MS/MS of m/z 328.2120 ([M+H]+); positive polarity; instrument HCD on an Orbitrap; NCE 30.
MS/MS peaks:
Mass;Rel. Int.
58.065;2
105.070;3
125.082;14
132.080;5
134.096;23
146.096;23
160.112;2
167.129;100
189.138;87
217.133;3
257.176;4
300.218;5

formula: C18H25N5O
smiles: CC(C)n1ncnc1CN1CCCNC(=O)C1Cc1ccccc1
